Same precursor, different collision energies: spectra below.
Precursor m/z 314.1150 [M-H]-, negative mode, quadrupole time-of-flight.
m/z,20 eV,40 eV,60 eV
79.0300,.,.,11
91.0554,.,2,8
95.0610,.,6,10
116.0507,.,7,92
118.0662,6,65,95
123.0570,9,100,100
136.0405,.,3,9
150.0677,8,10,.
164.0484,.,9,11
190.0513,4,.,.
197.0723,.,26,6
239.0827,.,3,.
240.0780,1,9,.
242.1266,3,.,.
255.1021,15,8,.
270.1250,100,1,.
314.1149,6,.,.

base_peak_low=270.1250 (C15H16N3O2-); base_peak_high=123.0570 (C6H7N2O-)
Q: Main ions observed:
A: 270.1250 C15H16N3O2-, 164.0484 C7H6N3O2-, 150.0677 C7H8N3O-, 123.0570 C6H7N2O-, 118.0662 C8H8N-, 116.0507 C8H6N-, 79.0300 C4H3N2-
Q: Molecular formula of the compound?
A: C16H17N3O4
Q: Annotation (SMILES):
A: Cc1n[nH]c(=O)c(C(=O)NC(Cc2ccccc2)C(=O)O)c1C
